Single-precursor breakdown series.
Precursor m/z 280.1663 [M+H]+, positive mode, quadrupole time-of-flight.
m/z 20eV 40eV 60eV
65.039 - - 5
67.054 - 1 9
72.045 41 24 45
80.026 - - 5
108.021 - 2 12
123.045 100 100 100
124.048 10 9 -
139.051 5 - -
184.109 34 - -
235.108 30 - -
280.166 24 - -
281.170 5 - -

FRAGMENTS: 235.108 C12H15N2O3+; 184.109 C8H14N3O2+; 123.045 C7H7O2+; 72.045 C3H6NO+
FORMULA: C14H21N3O3
SMILES: CCc1ccc(C(=O)N2CCN(C(=O)N(C)C)CC2)o1
NAME: 4-(5-ethylfuran-2-carbonyl)-N,N-dimethylpiperazine-1-carboxamide
